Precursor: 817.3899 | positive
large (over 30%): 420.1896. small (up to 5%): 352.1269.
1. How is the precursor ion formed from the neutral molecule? [2M+Na]+
2. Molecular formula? C22H27N3O4
3. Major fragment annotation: 420.1896 C22H27N3NaO4+; 352.1269 C17H19N3NaO4+
4. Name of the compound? 4-[2-(4-methoxyphenyl)spiro[3.3]heptane-2-carbonyl]-2-(5-methyl-1,3,4-oxadiazol-2-yl)morpholine
5. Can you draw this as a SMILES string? COc1ccc(C2(C(=O)N3CCOC(c4nnc(C)o4)C3)CC3(CCC3)C2)cc1
6. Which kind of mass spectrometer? Bruker timsTOF Pro 2
7. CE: 60 eV
8. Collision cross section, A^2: 280.8
